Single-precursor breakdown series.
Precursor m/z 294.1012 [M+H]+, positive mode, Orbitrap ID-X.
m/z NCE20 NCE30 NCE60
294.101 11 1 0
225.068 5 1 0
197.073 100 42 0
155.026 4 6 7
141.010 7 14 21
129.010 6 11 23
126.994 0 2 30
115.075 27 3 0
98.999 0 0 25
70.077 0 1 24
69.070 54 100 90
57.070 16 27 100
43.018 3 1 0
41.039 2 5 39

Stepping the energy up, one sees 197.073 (C11H14ClO+) lose its lead to 57.070 (C4H9+).
Major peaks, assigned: 197.073 C11H14ClO+, 141.010 C7H6ClO+, 129.010 C6H6ClO+, 126.994 C6H4ClO+, 115.075 C6H11O2+, 98.999 C5H4Cl+, 70.077 C5H10+, 69.070 C5H9+. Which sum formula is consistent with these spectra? C14H16ClN3O2. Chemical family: Benzenoids > Phenol ethers. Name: triadimefon. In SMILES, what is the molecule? CC(C)(C)C(=O)C(Oc1ccc(Cl)cc1)n1cncn1.
